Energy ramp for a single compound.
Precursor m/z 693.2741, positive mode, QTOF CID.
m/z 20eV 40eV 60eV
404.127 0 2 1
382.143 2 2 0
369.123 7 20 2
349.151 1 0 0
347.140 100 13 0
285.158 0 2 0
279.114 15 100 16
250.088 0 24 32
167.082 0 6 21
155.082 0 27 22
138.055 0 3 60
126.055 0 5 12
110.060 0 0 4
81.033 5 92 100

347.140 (C18H20FN2O4+) dominates at low energy and 81.033 (C5H5O+) at high energy.
Q: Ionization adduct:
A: [2M+H]+
Q: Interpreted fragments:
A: 347.140 C18H20FN2O4+; 279.114 C14H16FN2O3+; 167.082 C8H11N2O2+; 138.055 C7H8NO2+; 126.055 C6H8NO2+; 81.033 C5H5O+
Q: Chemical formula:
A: C18H19FN2O4
Q: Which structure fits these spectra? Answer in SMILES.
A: O=C(NCCOc1ccc(F)cc1)C1CC(=O)N(Cc2ccco2)C1
